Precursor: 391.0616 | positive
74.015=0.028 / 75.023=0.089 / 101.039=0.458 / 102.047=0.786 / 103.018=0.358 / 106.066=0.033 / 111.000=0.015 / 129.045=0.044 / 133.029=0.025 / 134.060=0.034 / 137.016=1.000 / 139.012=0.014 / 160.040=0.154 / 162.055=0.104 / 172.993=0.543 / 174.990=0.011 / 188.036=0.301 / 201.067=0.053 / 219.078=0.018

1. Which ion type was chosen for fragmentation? [M+H]+
2. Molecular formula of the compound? C19H16Cl2N2O3
3. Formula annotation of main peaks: 188.036 C10H6NO3+, 172.993 C8H7Cl2+, 162.055 C9H8NO2+, 160.040 C9H6NO2+, 137.016 C8H6Cl+, 103.018 C7H3O+, 102.047 C8H6+, 101.039 C8H5+
4. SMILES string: CC(c1ccc(Cl)cc1Cl)N(C)C(=O)c1ccc2c(c1)C(=O)N(C)C2=O
5. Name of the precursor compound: N-[1-(2,4-dichlorophenyl)ethyl]-N,2-dimethyl-1,3-dioxo-2,3-dihydro-1H-isoindole-5-carboxamide
6. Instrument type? Bruker timsTOF Pro 2
7. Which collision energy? 60 eV
8. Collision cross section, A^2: 191.7
